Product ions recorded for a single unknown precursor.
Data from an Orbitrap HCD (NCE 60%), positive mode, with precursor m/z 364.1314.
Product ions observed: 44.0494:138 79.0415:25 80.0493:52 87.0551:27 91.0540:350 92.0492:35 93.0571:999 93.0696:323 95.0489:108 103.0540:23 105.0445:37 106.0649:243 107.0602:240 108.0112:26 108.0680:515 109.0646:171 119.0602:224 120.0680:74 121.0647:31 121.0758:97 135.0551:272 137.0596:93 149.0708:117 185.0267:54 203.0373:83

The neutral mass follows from [M+H]+ as 364.1314 - 1.0073 = 363.1241 Da.
Taking C17H21N3O4S from the 45 candidates at 5 ppm (-3.2 ppm error, RDBE 9).
Consistent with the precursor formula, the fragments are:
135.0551 C7H7N2O+, loss of C10H15NO3S
119.0602 C7H7N2+, loss of C10H15NO4S
108.0680 C6H8N2+, loss of C11H14NO4S
107.0602 C6H7N2+, loss of C11H15NO4S
93.0696 C7H9+, loss of C10H13N3O4S
93.0571 C6H7N+, loss of C11H15N2O4S
91.0540 C7H7+, loss of C10H15N3O4S
The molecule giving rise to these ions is COc1ccc(C)cc1S(=O)(=O)N(C)CC(=O)NCc1ccncc1 (C17H21N3O4S).
